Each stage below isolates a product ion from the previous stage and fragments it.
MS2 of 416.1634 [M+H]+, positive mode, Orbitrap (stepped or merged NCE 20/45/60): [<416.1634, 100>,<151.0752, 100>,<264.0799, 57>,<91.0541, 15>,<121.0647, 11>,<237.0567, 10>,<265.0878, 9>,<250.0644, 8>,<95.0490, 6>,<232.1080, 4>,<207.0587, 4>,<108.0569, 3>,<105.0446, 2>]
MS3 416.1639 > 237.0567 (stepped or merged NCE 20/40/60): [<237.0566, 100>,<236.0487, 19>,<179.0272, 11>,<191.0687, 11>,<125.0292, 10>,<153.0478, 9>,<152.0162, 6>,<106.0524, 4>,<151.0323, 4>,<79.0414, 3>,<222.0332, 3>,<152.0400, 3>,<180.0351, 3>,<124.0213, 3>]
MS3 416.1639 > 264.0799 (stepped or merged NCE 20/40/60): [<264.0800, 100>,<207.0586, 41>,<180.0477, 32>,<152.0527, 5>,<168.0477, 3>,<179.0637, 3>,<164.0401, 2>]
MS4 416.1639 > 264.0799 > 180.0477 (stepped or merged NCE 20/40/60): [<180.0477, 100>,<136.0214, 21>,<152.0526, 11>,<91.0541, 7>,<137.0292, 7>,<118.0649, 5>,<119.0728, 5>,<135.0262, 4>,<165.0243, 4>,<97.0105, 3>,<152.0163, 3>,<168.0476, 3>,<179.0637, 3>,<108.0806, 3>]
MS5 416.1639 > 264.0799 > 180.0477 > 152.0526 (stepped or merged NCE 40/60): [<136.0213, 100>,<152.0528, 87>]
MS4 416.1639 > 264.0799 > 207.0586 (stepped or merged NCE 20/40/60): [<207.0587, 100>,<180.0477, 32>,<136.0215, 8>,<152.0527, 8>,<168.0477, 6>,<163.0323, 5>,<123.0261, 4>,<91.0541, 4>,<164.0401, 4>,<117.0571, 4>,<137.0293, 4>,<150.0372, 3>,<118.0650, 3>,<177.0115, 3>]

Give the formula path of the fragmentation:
C21H26N3O4S+ -(C11H15O2)-> C10H11N3O2S+
C21H26N3O4S+ -(C9H12O2)-> C12H14N3O2S+ -(C2H3NO)-> C10H11N2OS+
Q: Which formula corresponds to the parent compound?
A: C21H25N3O4S
Q: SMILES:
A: CCCc1cnc2c(c1SCc1cc(OC)cc(OC)c1)c(=O)n(C)c(=O)n2C
